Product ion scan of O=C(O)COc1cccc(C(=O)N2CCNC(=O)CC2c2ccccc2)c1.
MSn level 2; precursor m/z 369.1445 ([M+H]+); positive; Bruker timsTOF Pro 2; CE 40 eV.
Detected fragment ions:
Dominant (above 30% of base peak) | 103.054	131.050
Intermediate (5-30%) | 174.092	179.034	221.093	222.077
Minor (below 5%) | 77.039	173.110
Collision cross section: 199.4
